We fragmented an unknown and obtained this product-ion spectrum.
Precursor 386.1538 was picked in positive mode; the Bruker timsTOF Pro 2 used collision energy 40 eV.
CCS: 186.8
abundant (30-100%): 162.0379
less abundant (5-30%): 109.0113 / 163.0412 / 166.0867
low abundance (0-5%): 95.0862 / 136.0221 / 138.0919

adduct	[M+H]+
formula	C20H23N3O3S
smiles	CC(c1nc2ccccc2s1)N(C)C(=O)CN1C(=O)CC2(CCCC2)C1=O
